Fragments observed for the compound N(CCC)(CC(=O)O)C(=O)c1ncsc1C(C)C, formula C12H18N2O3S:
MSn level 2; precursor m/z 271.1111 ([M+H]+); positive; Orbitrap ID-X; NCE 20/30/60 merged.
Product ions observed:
[
  58.9947:0.03
  65.0383:0.10
  72.0806:0.38
  82.0648:0.04
  86.0055:0.05
  98.0055:0.02
  99.0260:0.24
  109.0104:0.02
  126.0370:0.73
  154.0321:0.15
  172.0427:1.00
  225.1057:0.07
  271.1110:0.07
]
